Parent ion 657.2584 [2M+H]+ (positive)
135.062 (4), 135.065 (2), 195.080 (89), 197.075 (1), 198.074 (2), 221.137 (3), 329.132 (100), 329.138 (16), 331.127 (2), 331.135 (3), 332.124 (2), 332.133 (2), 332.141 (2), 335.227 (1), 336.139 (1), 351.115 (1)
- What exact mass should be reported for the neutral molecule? 328.1257
- Formula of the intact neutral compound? C15H21FN2O3S
- Any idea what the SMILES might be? CCCCS(=O)(=O)NCC(=O)NC1CCc2c(F)cccc21
- Instrument: Bruker timsTOF Pro 2
- Energy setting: 20 eV
- Collision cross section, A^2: 248.8
